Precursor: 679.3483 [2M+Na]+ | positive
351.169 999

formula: C19H24N2O3
instrument: Bruker timsTOF Pro 2
collision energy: 40 eV
ccs: 258.5
